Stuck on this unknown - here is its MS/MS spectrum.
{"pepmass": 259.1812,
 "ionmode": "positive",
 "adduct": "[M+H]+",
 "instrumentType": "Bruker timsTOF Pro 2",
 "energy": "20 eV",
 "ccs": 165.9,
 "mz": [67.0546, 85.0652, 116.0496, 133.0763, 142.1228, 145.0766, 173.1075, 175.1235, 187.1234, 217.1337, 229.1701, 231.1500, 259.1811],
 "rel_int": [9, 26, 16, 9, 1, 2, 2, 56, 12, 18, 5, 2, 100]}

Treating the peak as [M+H]+ leaves a neutral of 259.1812 - 1.0073 = 258.1739 Da.
Within 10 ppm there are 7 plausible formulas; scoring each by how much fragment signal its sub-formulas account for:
C13H23FN2O2 -1.7 ppm, 24%
C16H22N2O +2.8 ppm, 100%
C14H27O2P -3.7 ppm, 22%
C6H20F2N8O +4.3 ppm, 25%
C9H19FN8 +8.7 ppm, 50%
m/z 229.1701 cannot arise from C9H19FN8, but from C16H22N2O it is readily C15H21N2+.
The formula C16H22N2O best accounts for the observed fragments, at +2.8 ppm and RDBE 7.
Assign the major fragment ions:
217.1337 C13H17N2O+, loss of propene (C3H6)
187.1234 C12H15N2+, loss of C4H8O
175.1235 C11H15N2+, loss of C5H8O
133.0763 C8H9N2+, loss of C8H14O
116.0496 C8H6N+, loss of C8H17NO
85.0652 C5H9O+, loss of C11H14N2
67.0546 C5H7+, loss of C11H16N2O
Record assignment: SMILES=c1cc(C#N)ccc1CN(C(C)C)C1CCOCC1; formula=C16H22N2O
